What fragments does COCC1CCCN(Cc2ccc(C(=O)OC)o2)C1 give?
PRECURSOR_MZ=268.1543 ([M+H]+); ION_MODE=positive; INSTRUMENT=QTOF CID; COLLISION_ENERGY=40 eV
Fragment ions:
30-100%: 139.040 [C7H7O3+] / 111.045 [C6H7O2+] / 79.018 [C5H3O+] | 5-30%: 83.049 [C5H7O+] | 0-5%: 96.081 [C6H10N+] / 81.034 [C5H5O+] / 68.026 [C4H4O+]
Ion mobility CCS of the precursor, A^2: 164.7
